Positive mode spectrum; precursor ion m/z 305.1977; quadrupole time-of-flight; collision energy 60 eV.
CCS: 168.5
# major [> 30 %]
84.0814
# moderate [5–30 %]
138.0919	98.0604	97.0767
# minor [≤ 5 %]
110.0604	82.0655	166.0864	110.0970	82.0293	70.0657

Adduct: [M+H]+
Fragments: 138.0919 C8H12NO+, 110.0604 C6H8NO+, 98.0604 C5H8NO+, 97.0767 C5H9N2+, 84.0814 C5H10N+
Formula: C16H24N4O2
Groups: amide, lactam, piperidine, pyrazole
Smiles: O=C1CC(C(=O)N2CCCC(n3nc(C)cc3C)C2)CN1C
